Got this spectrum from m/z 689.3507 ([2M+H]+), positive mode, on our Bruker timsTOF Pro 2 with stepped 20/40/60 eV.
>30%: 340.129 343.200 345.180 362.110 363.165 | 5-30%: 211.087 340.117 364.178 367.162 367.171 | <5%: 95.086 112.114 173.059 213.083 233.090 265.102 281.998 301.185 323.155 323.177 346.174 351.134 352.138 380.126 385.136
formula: C17H23F3N2O2
smiles: CC(NC(=O)NC1CCC(CO)CC1)(c1ccccc1)C(F)(F)F
name: 3-[(1r,4r)-4-(hydroxymethyl)cyclohexyl]-1-(1,1,1-trifluoro-2-phenylpropan-2-yl)urea
